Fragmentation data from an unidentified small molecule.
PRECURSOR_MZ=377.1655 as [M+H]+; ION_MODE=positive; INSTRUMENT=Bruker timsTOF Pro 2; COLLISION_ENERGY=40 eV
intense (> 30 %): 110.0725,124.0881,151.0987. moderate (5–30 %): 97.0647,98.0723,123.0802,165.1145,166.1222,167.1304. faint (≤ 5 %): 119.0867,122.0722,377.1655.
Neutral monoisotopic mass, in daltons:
376.1569
Parent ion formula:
C18H25N4O3S+
Assigned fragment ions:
167.1304 C8H15N4+, 151.0987 C7H11N4+, 124.0881 C6H10N3+, 110.0725 C5H8N3+, 98.0723 C4H8N3+
The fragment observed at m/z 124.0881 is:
C6H10N3+
To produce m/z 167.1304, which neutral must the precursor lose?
C10H10O3S
What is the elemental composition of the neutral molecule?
C18H24N4O3S
Ring/double-bond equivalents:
9
What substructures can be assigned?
aniline nitrogen, sulfonamide, benzene ring, piperazine, pyrazole
Annotation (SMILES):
Cc1cc(N2CCN(S(=O)(=O)c3cccc4c3OC(C)(C)C4)CC2)n[nH]1
